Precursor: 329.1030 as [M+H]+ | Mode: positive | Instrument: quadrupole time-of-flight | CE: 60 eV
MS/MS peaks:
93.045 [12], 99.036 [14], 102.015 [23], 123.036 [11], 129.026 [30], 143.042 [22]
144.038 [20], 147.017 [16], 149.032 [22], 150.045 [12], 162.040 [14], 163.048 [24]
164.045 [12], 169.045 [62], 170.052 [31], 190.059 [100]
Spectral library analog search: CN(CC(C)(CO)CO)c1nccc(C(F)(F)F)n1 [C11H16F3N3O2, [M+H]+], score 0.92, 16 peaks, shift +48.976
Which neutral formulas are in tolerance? C11H13F5N4O2 (-0.4 ppm), C14H12F4N4O (+3.0 ppm), C10H19Cl2FN6O (-7.4 ppm), C8H17ClF4N4O3 (+9.7 ppm); 72 CHNOPSFCl formulas within 10 ppm
Molecular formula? C14H12F4N4O
Which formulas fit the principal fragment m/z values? 190.059 C7H7F3N3+; 149.032 C5H4F3N2+; 129.026 C5H3F2N2+
RDBE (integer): 9
Functional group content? amide, benzene ring, pyrimidine, trifluoromethyl, aryl fluoride
Structure, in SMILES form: CN(CC(=O)Nc1cccc(F)c1)c1nccc(C(F)(F)F)n1
